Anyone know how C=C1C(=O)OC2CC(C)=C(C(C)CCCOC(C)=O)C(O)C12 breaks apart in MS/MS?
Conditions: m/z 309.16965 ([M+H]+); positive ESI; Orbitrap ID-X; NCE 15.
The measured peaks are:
strong (>30%): 185.13283 [C14H17+]
medium (5-30%): 143.08580 [C11H11+] 147.08067 [C10H11O+] 175.07579 [C11H11O2+] 189.09140 [C12H13O2+] 195.11720 [C15H15+] 203.10731 [C13H15O2+] 203.14343 [C14H19O+] 213.12801 [C15H17O+] 231.13850 [C15H19O2+] 245.15407 [C16H21O2+] 291.15970 [C17H23O4+]
